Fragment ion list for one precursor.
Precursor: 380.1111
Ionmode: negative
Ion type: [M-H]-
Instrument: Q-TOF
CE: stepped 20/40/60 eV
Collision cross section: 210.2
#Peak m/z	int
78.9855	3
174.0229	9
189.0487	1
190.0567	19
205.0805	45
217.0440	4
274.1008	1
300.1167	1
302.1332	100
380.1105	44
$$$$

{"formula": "C17H23N3O3S2", "smiles": "CC(C)(C)c1nc2ccc(NC(=O)C3CCCN3S(C)(=O)=O)cc2s1", "name": "N-(2-tert-butyl-1,3-benzothiazol-6-yl)-1-methanesulfonylpyrrolidine-2-carboxamide"}
